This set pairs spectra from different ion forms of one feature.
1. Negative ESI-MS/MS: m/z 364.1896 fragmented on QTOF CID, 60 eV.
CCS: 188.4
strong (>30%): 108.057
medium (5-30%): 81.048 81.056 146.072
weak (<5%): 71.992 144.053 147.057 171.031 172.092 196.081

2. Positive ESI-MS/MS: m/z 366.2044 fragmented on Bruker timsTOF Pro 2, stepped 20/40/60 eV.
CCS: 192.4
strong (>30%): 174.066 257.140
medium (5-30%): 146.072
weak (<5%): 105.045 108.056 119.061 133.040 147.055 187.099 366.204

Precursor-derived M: 365.1969 from 364.1896 as [M-H]-, 365.1971 from 366.2044 as [M+H]+.
formula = C19H23N7O
fragments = from the [M-H]- precursor, 108.057 C5H6N3-
smiles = C1(Cn2cc(C3CC3)nn2)CCCN1C(=O)c1cnc2cc(C)nn2c1C
